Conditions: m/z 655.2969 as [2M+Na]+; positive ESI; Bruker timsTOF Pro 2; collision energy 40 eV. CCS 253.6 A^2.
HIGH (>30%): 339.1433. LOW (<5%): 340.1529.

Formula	C16H20N4O3
Fragments	339.1433 C16H20N4NaO3+
